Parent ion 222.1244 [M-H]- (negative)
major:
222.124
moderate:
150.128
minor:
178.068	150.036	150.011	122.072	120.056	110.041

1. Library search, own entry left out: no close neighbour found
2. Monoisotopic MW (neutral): 223.1321
3. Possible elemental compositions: C11H17N3O2 (-1.8 ppm), C6H18ClN7 (+2.0 ppm)
4. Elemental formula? C11H17N3O2
5. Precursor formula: C11H16N3O2-
6. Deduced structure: CC(C)Cn1nnc2c1CC(C(=O)O)CC2
7. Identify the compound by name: 1-(2-methylpropyl)-4,5,6,7-tetrahydro-1H-1,2,3-benzotriazole-6-carboxylic acid
8. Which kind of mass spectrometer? Orbitrap ID-X, MSn scans merged into one pseudo-MS2
9. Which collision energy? merged NCE 20/30/40/45/60
